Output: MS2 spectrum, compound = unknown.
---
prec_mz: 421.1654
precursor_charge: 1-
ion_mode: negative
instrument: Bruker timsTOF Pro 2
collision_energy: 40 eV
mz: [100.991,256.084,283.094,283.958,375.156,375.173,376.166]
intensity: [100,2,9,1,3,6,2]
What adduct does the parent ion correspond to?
[M+HCOO]-
Which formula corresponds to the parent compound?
C19H25ClN4O2
Which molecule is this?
rac-2-[benzyl(methyl)amino]-N-[(1R,2R)-4-[(4-chloro-1H-pyrazol-1-yl)methyl]-2-hydroxycyclopentyl]acetamide
Compound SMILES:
CN(CC(=O)NC1CC(Cn2cc(Cl)cn2)CC1O)Cc1ccccc1
